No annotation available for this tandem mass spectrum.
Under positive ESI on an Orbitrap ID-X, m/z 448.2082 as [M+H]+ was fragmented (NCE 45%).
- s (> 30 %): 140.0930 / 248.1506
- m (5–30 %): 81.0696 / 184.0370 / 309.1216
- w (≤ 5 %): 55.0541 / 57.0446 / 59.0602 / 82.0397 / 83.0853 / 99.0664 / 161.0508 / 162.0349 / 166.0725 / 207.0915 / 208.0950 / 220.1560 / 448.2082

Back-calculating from [M+H]+, 448.2082 - 1.0073 yields a neutral mass of 447.2009 Da.
Of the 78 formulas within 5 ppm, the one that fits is C21H24F3N7O (+3.3 ppm, RDBE 12).
Annotated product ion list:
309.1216 C16H16F3N2O+, loss of C5H9N5
248.1506 C12H18N5O+, loss of C9H7F3N2
184.0370 C9H5F3N+, loss of C12H20N6O
140.0930 C5H10N5+, loss of C16H15F3N2O
81.0696 C6H9+, loss of C15H16F3N7O
Fragment-to-structure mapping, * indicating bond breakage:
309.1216 *C1CCCC(C(=O)NCc2ccc(C#N)cc2C(F)(F)F)C1
248.1506 *C(=O)C1CCCC(Nc2nc(C)nc(NC)n2)C1
184.0370 *Cc1ccc(C#N)cc1C(F)(F)F
140.0930 *Nc1nc(C)nc(NC)n1
Annotation: CNc1nc(C)nc(NC2CCCC(C(=O)NCc3ccc(C#N)cc3C(F)(F)F)C2)n1, C21H24F3N7O
